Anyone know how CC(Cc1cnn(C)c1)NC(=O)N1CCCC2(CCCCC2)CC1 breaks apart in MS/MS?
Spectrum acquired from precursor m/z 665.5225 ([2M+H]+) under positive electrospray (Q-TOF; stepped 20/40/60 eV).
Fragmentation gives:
109.1011 (4)
123.0926 (3)
168.1749 (15)
177.1277 (2)
194.1546 (46)
333.2658 (100)
